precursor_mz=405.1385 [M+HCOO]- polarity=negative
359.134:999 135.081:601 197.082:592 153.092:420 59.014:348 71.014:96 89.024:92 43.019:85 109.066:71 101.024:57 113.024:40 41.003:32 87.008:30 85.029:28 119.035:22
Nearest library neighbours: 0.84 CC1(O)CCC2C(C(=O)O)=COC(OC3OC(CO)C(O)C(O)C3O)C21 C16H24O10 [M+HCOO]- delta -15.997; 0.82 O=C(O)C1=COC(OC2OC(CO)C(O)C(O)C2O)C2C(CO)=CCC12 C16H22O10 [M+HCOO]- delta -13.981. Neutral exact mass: 360.1420. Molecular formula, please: C16H24O9. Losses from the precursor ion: CH2O2 (formic acid from the adduct) to 359.134. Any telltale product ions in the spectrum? 113.024 = hexuronic-acid or hexose ring fragment; 59.014 = acetate or sugar cross-ring ion. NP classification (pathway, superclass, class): Terpenoids; Monoterpenoids; Iridoids monoterpenoids. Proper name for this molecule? 8-Epideoxyloganic acid. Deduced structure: CC1CCC2C(C(=O)O)=COC(OC3OC(CO)C(O)C(O)C3O)C12. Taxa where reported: Argylia radiata, Nepeta cataria, Pedicularis verticillata and 5 more. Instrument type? Orbitrap ID-X, MSn scans merged into one pseudo-MS2. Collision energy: NCE 15/20/40/60 merged.
